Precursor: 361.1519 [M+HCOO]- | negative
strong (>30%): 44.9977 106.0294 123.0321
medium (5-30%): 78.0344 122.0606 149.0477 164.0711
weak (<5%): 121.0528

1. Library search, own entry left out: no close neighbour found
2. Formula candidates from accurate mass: C16H20N4O3 (+0.5 ppm), C12H25FO8 (+1.1 ppm), C9H26ClN6O2P (-2.0 ppm), C12H24F3N2O2P (+3.0 ppm), C13H21FN4O4 (-3.1 ppm); 19 CHNOPSFCl formulas within 5 ppm
3. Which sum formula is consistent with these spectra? C16H20N4O3
4. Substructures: urea, benzene ring, pyrazole
5. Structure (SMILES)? CCc1nn(C)cc1NC(=O)Nc1ccc2c(c1)OC(C)(C)O2
6. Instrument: Orbitrap ID-X
7. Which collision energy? NCE 60
